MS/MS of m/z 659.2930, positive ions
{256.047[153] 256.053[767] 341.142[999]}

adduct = [2M+Na]+
formula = C16H22N4OS
smiles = CC(C)(CNC(=O)c1nc2cccnc2s1)N1CCCCC1
instrument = Bruker timsTOF Pro 2
collision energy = 60 eV
ccs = 269.9
